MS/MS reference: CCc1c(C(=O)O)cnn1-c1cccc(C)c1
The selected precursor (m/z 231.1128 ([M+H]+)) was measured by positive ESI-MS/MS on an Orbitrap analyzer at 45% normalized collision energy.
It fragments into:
91.0542 46
105.0698 16
109.0648 21
117.0573 51
118.0651 21
130.0651 28
131.0730 29
132.0807 63
146.0965 49
157.0761 21
159.0916 100
171.0918 19
172.0996 54
185.0710 22
187.1230 68
231.1128 53
